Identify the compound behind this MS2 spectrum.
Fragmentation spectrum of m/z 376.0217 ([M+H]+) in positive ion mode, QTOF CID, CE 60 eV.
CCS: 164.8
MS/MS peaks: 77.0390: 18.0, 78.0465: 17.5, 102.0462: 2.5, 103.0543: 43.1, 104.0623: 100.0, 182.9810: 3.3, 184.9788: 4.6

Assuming [M+H]+, what neutral mass results? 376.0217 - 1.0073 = 375.0144 Da.
Elemental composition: C14H18BrNO4S, +1.2 ppm, RDBE 6.
Subformula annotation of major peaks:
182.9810 C8H8Br+, loss of C6H11NO4S
104.0623 C8H8+, loss of C6H11BrNO4S
103.0543 C8H7+, loss of C6H12BrNO4S
78.0465 C6H6+, loss of C8H13BrNO4S
77.0390 C6H5+, loss of C8H14BrNO4S; phenyl
Bond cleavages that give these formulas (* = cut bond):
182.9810 *CCc1ccccc1Br
104.0623 *CCc1ccccc1*
103.0543 *CCc1ccccc1*
78.0465 *c1ccccc1*
Our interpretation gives 1-[2-(2-bromophenyl)ethanesulfonyl]piperidine-4-carboxylic acid (C14H18BrNO4S): O=C(O)C1CCN(S(=O)(=O)CCc2ccccc2Br)CC1
